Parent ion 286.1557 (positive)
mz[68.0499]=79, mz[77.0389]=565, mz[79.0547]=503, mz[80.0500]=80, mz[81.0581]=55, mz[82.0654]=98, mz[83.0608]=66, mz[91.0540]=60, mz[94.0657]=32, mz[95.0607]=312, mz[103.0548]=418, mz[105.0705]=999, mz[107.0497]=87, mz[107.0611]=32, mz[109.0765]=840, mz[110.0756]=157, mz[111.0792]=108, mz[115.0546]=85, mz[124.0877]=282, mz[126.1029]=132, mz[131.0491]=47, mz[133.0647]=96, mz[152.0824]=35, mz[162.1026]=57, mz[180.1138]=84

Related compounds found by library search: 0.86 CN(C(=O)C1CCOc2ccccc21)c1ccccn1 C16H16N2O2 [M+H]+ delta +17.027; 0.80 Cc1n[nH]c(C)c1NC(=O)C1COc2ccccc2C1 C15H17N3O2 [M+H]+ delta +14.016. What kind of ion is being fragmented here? [M+H]+. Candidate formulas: C9H19N9S (0.0 ppm), C16H19N3O2 (+2.4 ppm), C13H23ClF3N (+4.6 ppm), C11H25FNO4P (-7.4 ppm), C13H23N3O2S (-9.4 ppm); 20 CHNOPSFCl formulas within 10 ppm. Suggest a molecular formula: C16H19N3O2. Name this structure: N-(1,3,5-trimethyl-1H-pyrazol-4-yl)-3,4-dihydro-2H-1-benzopyran-3-carboxamide. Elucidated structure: Cc1nn(C)c(C)c1NC(=O)C1COc2ccccc2C1. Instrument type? Bruker timsTOF Pro 2. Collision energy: 60 eV. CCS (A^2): 167.5.
